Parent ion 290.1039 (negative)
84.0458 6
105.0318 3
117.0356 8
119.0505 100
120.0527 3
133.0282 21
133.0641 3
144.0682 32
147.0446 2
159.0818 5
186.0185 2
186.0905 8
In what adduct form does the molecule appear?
[M-H]-
Candidate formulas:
C6H19F2N7S2 (+0.1 ppm), C7H19ClFN5O4 (+0.7 ppm), C15H17NO5 (+1.7 ppm); 27 CHNOPSFCl formulas within 10 ppm
What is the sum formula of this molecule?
C15H17NO5
Annotated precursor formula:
C15H16NO5-
Structure, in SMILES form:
C(=O)(C1COc2ccccc21)N1CCOC(CC(=O)O)C1
Identify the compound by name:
2-[4-(2,3-dihydro-1-benzofuran-3-carbonyl)morpholin-2-yl]acetic acid
Instrument:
Bruker timsTOF Pro 2
Collision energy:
40 eV
CCS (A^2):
170.2
